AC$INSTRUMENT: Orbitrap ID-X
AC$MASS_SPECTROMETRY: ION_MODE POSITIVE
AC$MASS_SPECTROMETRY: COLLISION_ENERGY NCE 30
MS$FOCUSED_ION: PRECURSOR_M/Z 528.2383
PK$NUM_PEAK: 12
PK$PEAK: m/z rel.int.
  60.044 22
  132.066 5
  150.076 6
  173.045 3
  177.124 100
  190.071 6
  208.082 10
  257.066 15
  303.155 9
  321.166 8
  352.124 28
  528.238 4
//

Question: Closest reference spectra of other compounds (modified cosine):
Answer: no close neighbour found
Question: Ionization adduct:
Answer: [M+H]+
Question: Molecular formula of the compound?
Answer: C20H37N3O13
Question: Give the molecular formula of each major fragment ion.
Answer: 352.124 C13H22NO10+, 257.066 C11H13O7+, 208.082 C7H14NO6+, 177.124 C7H17N2O3+, 60.044 C2H6NO+
Question: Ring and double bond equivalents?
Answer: 4
Question: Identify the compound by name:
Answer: hygromycin b
Question: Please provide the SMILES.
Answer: CNC1CC(N)C(O)C(OC2OC(CO)C(O)C3OC4(OC(C(N)CO)C(O)C(O)C4O)OC23)C1O
